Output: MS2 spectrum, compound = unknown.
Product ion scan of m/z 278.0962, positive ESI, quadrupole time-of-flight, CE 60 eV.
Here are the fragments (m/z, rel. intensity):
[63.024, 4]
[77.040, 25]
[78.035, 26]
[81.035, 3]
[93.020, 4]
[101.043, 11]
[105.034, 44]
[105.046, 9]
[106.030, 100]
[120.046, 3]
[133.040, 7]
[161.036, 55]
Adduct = [M+H]+
Formula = C13H15N3O2S
Rdbe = 8
Smiles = O=C(NC1CCSCC1)c1cc(-c2ccco2)[nH]n1
